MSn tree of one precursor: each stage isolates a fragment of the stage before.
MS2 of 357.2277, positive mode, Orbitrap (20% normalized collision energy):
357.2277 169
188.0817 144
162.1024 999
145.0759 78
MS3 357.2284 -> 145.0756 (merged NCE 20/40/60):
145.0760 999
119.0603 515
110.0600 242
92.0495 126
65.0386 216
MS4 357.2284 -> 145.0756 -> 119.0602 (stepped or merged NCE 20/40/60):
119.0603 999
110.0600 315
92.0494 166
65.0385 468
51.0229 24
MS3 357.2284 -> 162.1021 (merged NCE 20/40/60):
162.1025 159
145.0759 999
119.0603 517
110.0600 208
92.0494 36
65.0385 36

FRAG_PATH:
C20H29N4O2+ -(C11H20N2O2)-> C9H9N2+ -(C2H2)-> C7H7N2+
C20H29N4O2+ -(C11H17NO2)-> C9H12N3+
{"adduct": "[M+H]+", "formula": "C20H28N4O2", "smiles": "Cc1ccc2nc(CNC(=O)NC3CCC4(CCOCC4)CC3)cn2c1"}
